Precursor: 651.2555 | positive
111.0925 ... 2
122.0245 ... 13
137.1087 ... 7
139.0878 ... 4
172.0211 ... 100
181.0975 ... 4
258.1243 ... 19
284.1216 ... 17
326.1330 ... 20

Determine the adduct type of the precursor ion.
[2M+H]+
What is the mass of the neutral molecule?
325.1238
Which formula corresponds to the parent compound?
C15H17F2N3O3
Which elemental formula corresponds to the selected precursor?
C30H35F4N6O6+
Identify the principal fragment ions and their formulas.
181.0975 C9H13N2O2+
Elucidated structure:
CC(=O)N1CC2CN(C(=O)c3ccc(OC(F)F)nc3)CC2C1
Instrument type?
Bruker timsTOF Pro 2
Which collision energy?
60 eV
CCS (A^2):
231.4
